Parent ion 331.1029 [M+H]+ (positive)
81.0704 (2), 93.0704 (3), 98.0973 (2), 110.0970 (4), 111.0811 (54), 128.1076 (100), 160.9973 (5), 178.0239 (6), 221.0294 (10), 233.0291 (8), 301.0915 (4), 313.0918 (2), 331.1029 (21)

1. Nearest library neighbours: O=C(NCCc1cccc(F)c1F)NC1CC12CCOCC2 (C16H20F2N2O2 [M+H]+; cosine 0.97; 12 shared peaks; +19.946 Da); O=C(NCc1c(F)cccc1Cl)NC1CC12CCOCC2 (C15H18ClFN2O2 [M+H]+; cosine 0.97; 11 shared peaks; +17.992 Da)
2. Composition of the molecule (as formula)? C15H17ClF2N2O2
3. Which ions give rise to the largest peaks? 233.0291 C9H8ClF2N2O+, 221.0294 C8H8ClF2N2O+, 178.0239 C7H7ClF2N+, 128.1076 C7H14NO+, 111.0811 C7H11O+
4. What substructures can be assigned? urea; benzene ring; aryl fluoride; aryl chloride
5. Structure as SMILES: O=C(NCc1cc(F)c(Cl)cc1F)NC1CC12CCOCC2
6. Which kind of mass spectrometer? Bruker timsTOF Pro 2
7. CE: 20 eV
8. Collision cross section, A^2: 170.7
